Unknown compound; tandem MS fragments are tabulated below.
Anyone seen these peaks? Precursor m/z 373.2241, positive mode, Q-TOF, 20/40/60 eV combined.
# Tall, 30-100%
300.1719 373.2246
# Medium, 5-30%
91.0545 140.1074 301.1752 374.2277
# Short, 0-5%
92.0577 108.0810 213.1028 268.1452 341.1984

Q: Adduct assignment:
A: [M+H]+
Q: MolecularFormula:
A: C20H28N4O3
Q: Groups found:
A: amide, methoxy, tertiary amine, benzene ring, piperidine
Q: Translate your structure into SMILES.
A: COC1(c2nc(Cc3ccccc3)no2)CCN(C(C)C(=O)N(C)C)CC1
